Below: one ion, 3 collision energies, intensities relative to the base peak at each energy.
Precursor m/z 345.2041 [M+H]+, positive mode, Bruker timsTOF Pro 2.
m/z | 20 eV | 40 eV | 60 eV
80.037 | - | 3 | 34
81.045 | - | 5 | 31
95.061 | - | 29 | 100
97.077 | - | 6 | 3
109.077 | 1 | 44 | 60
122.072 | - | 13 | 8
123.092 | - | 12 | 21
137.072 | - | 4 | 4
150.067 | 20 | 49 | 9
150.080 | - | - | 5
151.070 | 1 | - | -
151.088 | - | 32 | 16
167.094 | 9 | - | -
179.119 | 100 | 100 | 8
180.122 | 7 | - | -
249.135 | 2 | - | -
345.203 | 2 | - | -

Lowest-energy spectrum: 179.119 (C10H15N2O+) on top. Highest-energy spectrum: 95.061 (C5H7N2+) on top.
1. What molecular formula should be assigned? C17H24N6O2
2. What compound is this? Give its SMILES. O=C(NC1CCCOC1c1cnn(CC)c1)c1cnc(N(C)C)cn1
